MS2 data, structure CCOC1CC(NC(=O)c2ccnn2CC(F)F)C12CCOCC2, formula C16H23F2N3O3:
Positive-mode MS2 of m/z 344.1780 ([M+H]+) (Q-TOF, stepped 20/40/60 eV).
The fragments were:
Mass	relative abundance (%)	assignment
77.039	7	C6H5+
84.025	5
91.055	5
93.046	4
93.071	13
95.024	4	C4H3N2O+
95.086	6	C7H11+
105.070	13
113.052	10
119.025	4
123.081	30
133.058	5	C5H7F2N2+
139.031	64
156.058	7
159.037	90	C6H5F2N2O+
176.064	15	C6H8F2N3O+
202.079	8	C8H10F2N3O+
268.126	9	C13H16F2N3O+
298.136	20	C14H18F2N3O2+
344.179	100	C16H24F2N3O3+
